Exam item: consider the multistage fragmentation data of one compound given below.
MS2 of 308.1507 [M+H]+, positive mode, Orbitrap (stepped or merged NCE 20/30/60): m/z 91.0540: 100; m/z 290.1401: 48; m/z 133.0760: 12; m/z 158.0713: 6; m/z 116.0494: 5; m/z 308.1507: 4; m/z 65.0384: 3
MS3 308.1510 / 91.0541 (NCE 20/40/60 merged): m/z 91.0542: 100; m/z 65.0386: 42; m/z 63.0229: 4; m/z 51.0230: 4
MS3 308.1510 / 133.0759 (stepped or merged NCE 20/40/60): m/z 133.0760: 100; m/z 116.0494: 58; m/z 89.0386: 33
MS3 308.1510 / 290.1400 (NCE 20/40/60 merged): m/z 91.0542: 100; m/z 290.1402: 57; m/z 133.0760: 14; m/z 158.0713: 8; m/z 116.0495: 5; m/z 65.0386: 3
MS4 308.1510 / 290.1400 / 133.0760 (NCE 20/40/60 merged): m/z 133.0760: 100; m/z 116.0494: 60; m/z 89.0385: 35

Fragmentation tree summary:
C17H18N5O+, minus C10H11N5O gives C7H7+
C17H18N5O+, minus H2O gives C17H16N5+
formula	C17H17N5O
smiles	N(Cc1ccccc1)c1nc(N)nc(-c2ccccc2CO)n1
name	Ogerin
